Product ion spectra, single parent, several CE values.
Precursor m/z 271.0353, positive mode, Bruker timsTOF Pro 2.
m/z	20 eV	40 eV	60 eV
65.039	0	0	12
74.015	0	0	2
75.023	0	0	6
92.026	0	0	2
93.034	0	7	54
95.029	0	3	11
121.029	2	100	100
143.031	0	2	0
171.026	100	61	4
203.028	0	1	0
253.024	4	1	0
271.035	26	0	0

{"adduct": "[M+H]+", "fragments": "121.029 C7H5O2+; 95.029 C6H4F+; 93.034 C6H5O+; 65.039 C5H5+", "formula": "C11H8F2N2O2S", "smiles": "C(F)(F)Oc1ccc(C(=O)Nc2nccs2)cc1", "name": "4-(difluoromethoxy)-N-(1,3-thiazol-2-yl)benzamide"}
